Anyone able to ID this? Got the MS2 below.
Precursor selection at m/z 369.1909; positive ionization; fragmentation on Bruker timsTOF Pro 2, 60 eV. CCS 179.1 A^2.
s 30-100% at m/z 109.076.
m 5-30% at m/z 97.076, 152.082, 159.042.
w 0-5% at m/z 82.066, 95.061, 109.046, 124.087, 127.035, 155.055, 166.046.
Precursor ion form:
[M+H]+
Determine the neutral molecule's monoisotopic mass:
368.1824
Precursor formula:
C18H24F3N4O+
Interpreted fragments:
159.042 C8H6F3+, 152.082 C7H10N3O+, 109.076 C6H9N2+, 97.076 C5H9N2+
Formula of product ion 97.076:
C5H9N2+
Determine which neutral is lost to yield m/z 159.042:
C10H18N4O
Q: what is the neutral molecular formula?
C18H23F3N4O
How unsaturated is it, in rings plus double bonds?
8
Identify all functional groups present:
urea, benzene ring, pyrazole, trifluoromethyl
Assigned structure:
Cc1c(CNC(=O)NC(c2ccc(C(F)(F)F)cc2)C(C)C)cnn1C
